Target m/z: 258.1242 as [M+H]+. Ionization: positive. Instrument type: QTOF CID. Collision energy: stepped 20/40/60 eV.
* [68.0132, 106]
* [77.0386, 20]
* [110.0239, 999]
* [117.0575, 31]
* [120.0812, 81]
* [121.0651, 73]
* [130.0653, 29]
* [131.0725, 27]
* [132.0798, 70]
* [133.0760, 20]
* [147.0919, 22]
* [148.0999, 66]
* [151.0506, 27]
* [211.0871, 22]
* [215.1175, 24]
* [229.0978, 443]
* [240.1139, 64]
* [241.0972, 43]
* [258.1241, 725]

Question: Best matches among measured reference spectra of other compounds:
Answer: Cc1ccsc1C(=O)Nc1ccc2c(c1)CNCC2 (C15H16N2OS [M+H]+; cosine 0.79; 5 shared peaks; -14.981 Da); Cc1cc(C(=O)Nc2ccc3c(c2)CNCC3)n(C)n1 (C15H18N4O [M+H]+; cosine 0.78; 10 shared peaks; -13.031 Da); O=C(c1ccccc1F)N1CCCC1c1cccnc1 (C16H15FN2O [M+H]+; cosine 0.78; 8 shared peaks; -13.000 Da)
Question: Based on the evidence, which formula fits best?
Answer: C14H15N3O2
Question: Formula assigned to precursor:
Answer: C14H16N3O2+
Question: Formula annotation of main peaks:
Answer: 241.0972 C14H13N2O2+, 240.1139 C14H14N3O+, 229.0978 C13H13N2O2+, 148.0999 C9H12N2+, 132.0798 C9H10N+, 120.0812 C8H10N+, 110.0239 C5H4NO2+, 68.0132 C3H2NO+
Question: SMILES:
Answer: Cc1ocnc1C(=O)Nc1ccc2c(c1)CNCC2
